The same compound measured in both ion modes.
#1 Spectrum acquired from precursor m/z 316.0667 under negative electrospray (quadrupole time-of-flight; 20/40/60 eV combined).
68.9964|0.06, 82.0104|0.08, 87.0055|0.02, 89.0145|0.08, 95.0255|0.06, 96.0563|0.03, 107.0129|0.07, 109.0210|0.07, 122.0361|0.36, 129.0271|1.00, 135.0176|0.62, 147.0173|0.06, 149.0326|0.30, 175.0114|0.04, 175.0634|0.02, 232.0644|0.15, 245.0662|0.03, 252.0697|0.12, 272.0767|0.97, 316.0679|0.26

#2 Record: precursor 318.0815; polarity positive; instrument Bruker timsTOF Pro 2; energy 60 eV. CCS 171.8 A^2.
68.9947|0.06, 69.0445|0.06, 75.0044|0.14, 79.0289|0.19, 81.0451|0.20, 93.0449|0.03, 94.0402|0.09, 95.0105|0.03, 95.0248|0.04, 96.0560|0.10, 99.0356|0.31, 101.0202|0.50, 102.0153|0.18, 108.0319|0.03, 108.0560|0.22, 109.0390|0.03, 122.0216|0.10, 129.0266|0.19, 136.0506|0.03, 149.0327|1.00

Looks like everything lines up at 317.0740 from 316.0667 as [M-H]-; 317.0742 from 318.0815 as [M+H]+ neutral.
What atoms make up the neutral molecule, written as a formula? C11H10F3N5O3. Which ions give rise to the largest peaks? from the [M+H]+ precursor, 149.0327 C5H4F3N2+, 108.0560 C5H6N3+, 99.0356 C4H4FN2+, 81.0451 C4H5N2+, 79.0289 C4H3N2+. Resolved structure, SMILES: n1(CC(=O)O)cc(NC(=O)Cn2ccc(C(F)(F)F)n2)cn1. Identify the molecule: 2-(4-{2-[3-(trifluoromethyl)-1H-pyrazol-1-yl]acetamido}-1H-pyrazol-1-yl)acetic acid.
